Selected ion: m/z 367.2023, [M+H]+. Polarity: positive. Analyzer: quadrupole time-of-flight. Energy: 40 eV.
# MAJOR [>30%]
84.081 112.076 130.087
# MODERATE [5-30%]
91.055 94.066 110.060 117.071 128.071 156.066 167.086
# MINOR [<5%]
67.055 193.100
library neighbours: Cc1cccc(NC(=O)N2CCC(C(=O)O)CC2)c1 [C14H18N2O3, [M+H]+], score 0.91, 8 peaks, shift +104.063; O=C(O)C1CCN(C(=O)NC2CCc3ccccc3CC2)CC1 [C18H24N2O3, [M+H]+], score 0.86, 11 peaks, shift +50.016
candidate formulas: C22H26N2O3 (+1.9 ppm), C14H31ClN6OS (-5.0 ppm), C17H35ClN2S2 (+5.5 ppm), C15H23FN8O2 (+6.1 ppm), C27H26O (-9.1 ppm); 52 CHNOPSFCl formulas within 10 ppm
formula: C22H26N2O3
precursor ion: C22H27N2O3+
diagnostic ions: 91.055 = benzyl/tropylium; 84.081 = tetrahydropyridinium (piperidine type)
groups: carboxylic acid, urea, benzene ring, piperidine
smiles: O=C(O)C1CCN(C(=O)NCCC(c2ccccc2)c2ccccc2)CC1
